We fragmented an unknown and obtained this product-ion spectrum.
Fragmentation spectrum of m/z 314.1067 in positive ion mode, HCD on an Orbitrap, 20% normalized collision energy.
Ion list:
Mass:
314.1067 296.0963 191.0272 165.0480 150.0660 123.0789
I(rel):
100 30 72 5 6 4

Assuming [M+H]+, subtracting the adduct gives 314.1067 - 1.0073 = 313.0994 Da for the neutral.
At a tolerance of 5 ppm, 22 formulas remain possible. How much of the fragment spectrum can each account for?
C14H17ClFN3O2 +0.3 ppm, 95%
C15H15N5OS -1.0 ppm, 100%
C9H14F3N5O4 -1.2 ppm, 90%
C11H18ClF2N3O3 -3.4 ppm, 90%
C12H16FN5O2S -4.6 ppm, 74%
Assigned: C15H15N5OS; ppm error -1.0; rings + double bonds 11.
With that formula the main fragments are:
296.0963 C15H14N5S+, loss of water (H2O)
191.0272 C9H7N2OS+, loss of C6H9N3
165.0480 C8H9N2S+, loss of C7H7N3O
150.0660 C7H8N3O+, loss of C8H8N2S
123.0789 C6H9N3+, loss of C9H7N2OS
Structural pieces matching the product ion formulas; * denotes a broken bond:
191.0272 *C(=O)c1cc(-c2cccs2)nn1C
165.0480 *c1cc(-c2cccs2)nn1C
150.0660 *C(=O)NCc1cc(C)ncn1
123.0789 *NCc1cc(C)ncn1
Pretty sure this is Cc1cc(CNC(=O)c2cc(-c3cccs3)nn2C)ncn1 - formula checks out as C15H15N5OS.
